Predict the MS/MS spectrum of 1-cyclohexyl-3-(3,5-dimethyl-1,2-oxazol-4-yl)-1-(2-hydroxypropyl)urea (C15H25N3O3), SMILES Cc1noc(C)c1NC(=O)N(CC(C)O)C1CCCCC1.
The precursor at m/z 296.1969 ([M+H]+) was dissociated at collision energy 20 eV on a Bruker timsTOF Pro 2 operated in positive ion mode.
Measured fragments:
| m/z | rel. int. | ion |
|---|---|---|
| 296.197 | 31 | C15H26N3O3+ |
| 278.187 | 11 | C15H24N3O2+ |
| 214.119 | 59 | C9H16N3O3+ |
| 196.109 | 26 | C9H14N3O2+ |
| 195.150 | 2 |  |
| 184.134 | 17 | C10H18NO2+ |
| 158.155 | 100 | C9H20NO+ |
| 140.144 | 5 | C9H18N+ |
| 113.072 | 11 | C5H9N2O+ |
| 102.056 | 10 | C4H8NO2+ |
| 83.087 | 6 | C6H11+ |
| 76.077 | 15 | C3H10NO+ |
| 72.046 | 3 | C3H6NO+ |
CCS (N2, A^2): 173.6
